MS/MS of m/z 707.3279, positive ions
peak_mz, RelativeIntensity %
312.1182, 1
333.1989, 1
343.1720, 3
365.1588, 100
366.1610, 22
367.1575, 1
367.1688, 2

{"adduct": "[2M+Na]+", "formula": "C18H22N4O3", "fragments": "365.1588 C18H22N4NaO3+", "instrument": "Bruker timsTOF Pro 2", "collision_energy": "40 eV", "ccs": "249.6"}
